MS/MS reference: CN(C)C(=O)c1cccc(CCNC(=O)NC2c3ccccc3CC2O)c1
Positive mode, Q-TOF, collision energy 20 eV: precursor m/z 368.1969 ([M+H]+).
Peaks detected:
mz | Rel. Int. | Ion
:-: | :-: | :-:
133.0656 | 412 | C9H9O+
148.0764 | 66 | C9H10NO+
150.0922 | 491 | C9H12NO+
176.1081 | 33 | C11H14NO+
191.0822 | 35 | C10H11N2O2+
193.1344 | 999 | C11H17N2O+
219.1137 | 462 | C12H15N2O2+
236.1401 | 705 | C12H18N3O2+
350.1870 | 22 | C21H24N3O2+
368.1976 | 47 | C21H26N3O3+
Collision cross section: 185.0
